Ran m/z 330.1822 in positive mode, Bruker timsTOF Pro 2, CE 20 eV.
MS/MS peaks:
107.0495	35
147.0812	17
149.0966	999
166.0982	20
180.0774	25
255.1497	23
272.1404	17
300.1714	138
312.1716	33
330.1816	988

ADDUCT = [M+H]+
FORMULA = C18H23N3O3
GROUPS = amide, benzene ring, pyrazole
SMILES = CCCOc1cccc(CNC(=O)Cn2cc3c(n2)CCOC3)c1
